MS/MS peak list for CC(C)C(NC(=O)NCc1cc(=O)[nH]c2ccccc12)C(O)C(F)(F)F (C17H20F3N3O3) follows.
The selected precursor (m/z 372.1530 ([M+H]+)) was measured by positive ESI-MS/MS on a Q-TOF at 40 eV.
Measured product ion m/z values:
97.0459 2
117.0520 8 C6H7F2+
130.0659 56 C6H9FNO+
137.0580 7 C6H8F3+
146.0604 4 C9H8NO+
158.0607 19 C7H9FNO2+
172.0949 14 C6H13F3NO+
173.0718 4 C7H10FN2O2+
175.0877 12 C7H12FN2O2+
183.0554 8 C11H7N2O+
201.0663 100 C11H9N2O2+
CCS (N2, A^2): 176.0
